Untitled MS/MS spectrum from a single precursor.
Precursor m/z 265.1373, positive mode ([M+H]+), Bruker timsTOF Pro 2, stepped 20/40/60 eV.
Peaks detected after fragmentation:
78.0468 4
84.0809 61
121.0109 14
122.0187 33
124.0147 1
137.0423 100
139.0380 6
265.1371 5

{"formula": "C14H20N2OS", "smiles": "CSc1ccc(CNC(=O)C2CCCCN2)cc1"}
